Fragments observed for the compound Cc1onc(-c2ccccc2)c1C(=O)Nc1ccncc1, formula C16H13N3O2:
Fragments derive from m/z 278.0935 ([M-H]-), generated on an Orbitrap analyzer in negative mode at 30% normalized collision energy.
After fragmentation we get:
m/z, int, ion
82.029, 45, C4H4NO-
93.045, 81, C5H5N2-
116.050, 19, C8H6N-
158.060, 100, C10H8NO-
184.040, 6, C11H6NO2-
236.082, 4, C14H10N3O-
278.093, 34, C16H12N3O2-
